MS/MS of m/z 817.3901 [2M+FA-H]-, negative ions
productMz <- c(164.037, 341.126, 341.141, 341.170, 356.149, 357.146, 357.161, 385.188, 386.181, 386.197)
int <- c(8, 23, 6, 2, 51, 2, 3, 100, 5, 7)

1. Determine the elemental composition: C20H26N4O4
2. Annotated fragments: 385.188 C20H25N4O4-, 341.126 C17H17N4O4-, 164.037 C8H6NO3-
3. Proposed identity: N-(4-ethoxy-3-methoxyphenyl)-1-methyl-2-(1-methyl-1H-pyrazol-4-yl)-6-oxopiperidine-3-carboxamide
4. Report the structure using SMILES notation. CCOc1ccc(NC(=O)C2CCC(=O)N(C)C2c2cnn(C)c2)cc1OC
5. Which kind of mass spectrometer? Bruker timsTOF Pro 2
6. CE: 60 eV
7. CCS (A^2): 282.9
